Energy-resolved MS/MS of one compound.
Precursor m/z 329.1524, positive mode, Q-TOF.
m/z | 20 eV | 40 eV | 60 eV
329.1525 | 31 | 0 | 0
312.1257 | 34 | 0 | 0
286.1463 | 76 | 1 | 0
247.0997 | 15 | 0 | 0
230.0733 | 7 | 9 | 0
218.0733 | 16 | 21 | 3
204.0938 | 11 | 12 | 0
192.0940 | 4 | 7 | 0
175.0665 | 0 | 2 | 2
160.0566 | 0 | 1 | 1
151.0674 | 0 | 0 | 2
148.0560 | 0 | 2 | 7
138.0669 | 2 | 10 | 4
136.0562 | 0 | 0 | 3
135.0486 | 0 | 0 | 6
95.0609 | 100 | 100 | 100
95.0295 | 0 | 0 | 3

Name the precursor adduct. [M+H]+
What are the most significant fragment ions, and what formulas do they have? 312.1257 C16H15FN5O+; 247.0997 C12H12FN4O+; 218.0733 C11H9FN3O+; 138.0669 C6H8N3O+; 95.0609 C5H7N2+
What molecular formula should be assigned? C16H17FN6O
Candidate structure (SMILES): Cc1cc(NC(=O)NCc2ccnn2C)nn1-c1cccc(F)c1
